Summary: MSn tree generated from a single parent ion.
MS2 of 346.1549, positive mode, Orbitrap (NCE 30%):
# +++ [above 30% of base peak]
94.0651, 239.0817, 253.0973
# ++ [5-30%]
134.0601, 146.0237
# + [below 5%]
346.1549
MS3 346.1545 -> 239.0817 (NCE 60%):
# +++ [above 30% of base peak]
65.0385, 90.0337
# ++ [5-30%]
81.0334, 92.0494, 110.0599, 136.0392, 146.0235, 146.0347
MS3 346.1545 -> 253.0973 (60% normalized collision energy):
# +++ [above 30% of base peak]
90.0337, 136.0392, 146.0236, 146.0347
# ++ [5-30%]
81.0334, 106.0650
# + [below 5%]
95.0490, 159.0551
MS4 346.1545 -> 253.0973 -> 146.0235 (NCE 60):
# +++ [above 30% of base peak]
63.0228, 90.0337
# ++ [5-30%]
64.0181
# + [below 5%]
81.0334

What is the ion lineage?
C21H20N3O2+ -(C7H9N)-> C14H11N2O2+
C21H20N3O2+ -(C6H7N)-> C15H13N2O2+ -(C7H9N)-> C8H4NO2+
ADDUCT	[M+H]+
FORMULA	C21H19N3O2
NAME	3-[(anilinocarbonyl)amino]-N-methyl-N-phenylbenzamide
SMILES	c1ccccc1NC(=O)Nc1cccc(C(=O)N(C)c2ccccc2)c1
